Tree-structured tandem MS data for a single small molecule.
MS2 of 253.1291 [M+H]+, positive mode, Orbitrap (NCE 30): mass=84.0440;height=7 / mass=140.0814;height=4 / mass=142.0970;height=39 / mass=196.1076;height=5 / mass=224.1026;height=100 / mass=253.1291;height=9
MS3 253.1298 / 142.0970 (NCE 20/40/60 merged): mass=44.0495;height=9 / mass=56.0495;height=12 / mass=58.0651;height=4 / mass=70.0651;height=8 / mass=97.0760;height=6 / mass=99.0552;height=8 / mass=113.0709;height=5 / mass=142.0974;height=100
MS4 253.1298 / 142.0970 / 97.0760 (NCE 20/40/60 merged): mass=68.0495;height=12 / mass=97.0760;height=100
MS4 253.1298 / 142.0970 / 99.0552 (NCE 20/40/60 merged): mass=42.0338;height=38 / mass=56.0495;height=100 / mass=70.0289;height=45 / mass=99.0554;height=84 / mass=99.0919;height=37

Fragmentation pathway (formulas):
C11H17N4O3+, minus C5H5NO2 gives C6H12N3O+, minus CH3NO gives C5H9N2+
C11H17N4O3+, minus C5H5NO2 gives C6H12N3O+, minus C2H5N gives C4H7N2O+
Which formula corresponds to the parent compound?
C11H16N4O3
SMILES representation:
O=C1CC(C(=O)N2CCN3C(=O)NCC3C2)CN1
